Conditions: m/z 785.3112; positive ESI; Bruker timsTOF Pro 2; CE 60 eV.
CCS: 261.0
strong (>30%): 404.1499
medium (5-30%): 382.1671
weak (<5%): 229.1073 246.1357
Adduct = [2M+Na]+
Formula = C20H20FN5O2
Smiles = Cc1ccnc(-c2noc(C3CCCN(C(=O)Cc4ccc(F)cc4)C3)n2)n1
